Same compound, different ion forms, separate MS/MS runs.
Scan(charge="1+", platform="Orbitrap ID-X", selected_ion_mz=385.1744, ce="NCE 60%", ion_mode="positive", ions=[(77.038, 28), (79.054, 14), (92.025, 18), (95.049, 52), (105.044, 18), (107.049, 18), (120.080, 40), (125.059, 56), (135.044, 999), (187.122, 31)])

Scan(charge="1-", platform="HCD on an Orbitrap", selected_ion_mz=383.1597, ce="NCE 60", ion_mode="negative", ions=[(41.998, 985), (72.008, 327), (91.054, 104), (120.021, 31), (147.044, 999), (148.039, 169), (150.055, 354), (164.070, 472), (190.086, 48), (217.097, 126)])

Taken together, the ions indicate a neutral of 384.1671 from 385.1744 as [M+H]+; 384.1670 from 383.1597 as [M-H]-.
Molecular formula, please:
C21H24N2O5
Formula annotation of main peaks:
from the [M-H]- precursor, 164.070 C9H10NO2-, 150.055 C8H8NO2-, 147.044 C9H7O2-, 72.008 C2H2NO2-, 41.998 CNO-
Tentative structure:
COc1ccc(C(=O)NCCCC(=O)NC(Cc2ccccc2)C(=O)O)cc1
